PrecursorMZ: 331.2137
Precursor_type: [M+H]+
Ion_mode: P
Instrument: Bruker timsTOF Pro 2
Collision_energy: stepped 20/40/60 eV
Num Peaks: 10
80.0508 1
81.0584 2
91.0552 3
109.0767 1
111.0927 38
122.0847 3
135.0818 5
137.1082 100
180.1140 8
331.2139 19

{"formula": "C18H26N4O2", "smiles": "CCOc1ccccc1CNC(=O)NC(C)c1c(C)nn(C)c1C"}
